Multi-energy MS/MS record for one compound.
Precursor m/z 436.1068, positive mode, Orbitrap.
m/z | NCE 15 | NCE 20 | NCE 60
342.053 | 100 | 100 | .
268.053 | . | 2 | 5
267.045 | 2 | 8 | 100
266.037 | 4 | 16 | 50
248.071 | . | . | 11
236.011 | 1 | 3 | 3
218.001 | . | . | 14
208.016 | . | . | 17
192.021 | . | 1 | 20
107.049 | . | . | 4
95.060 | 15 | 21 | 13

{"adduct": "[M+H]+", "formula": "C23H18ClN3O4", "class": "Hydroxyquinolines", "smiles": "c1ccc(OCC(=O)O)c(C(Nc2ccccn2)c2cc(Cl)c3cccnc3c2O)c1", "name": "Mcl1-IN-1"}
